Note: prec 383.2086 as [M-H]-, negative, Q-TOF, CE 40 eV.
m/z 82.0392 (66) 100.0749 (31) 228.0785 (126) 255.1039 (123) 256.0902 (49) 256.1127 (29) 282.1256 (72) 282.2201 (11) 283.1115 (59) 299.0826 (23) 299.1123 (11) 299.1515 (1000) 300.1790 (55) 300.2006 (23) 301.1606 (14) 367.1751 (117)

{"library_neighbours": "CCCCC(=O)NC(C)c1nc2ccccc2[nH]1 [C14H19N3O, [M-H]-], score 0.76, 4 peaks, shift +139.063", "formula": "C21H28N4O3", "smiles": "CCCCC(=O)N1CCCC(c2n[nH]cc2NC(=O)c2ccc(OC)cc2)C1", "name": "4-methoxy-N-[3-(1-pentanoylpiperidin-3-yl)-1H-pyrazol-4-yl]benzamide"}
